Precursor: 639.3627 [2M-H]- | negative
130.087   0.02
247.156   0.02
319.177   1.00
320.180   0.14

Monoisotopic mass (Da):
320.1848
Suggest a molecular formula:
C16H24N4O3
Annotation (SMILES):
CC(C)N(CCC(=O)O)C(=O)C1CCN(c2cnccn2)CC1
MS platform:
Bruker timsTOF Pro 2
Collision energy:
20 eV
CCS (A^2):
258.8
